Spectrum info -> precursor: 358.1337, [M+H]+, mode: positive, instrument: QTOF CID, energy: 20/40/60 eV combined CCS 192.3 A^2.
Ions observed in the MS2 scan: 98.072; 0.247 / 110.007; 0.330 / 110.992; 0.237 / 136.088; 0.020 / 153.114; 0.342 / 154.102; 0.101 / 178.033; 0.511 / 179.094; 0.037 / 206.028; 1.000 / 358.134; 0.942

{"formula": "C17H19N5O2S", "smiles": "Cc1nc(C)n(C2CN(C(=O)Cc3nc(-c4ccsc4)oc3C)C2)n1"}
